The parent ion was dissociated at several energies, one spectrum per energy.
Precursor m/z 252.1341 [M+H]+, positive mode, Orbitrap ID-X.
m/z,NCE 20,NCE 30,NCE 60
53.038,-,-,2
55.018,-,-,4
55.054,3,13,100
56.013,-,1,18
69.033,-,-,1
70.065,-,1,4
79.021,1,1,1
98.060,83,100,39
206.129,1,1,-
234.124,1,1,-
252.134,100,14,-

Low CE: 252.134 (C12H18N3O3+) most intense. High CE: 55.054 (C4H7+) most intense.
Annotate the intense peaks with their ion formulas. 98.060 C5H8NO+, 56.013 C2H2NO+, 55.054 C4H7+. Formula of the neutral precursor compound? C12H17N3O3. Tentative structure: O=C(c1nnc(C2CCOCC2)o1)N1CCCC1.
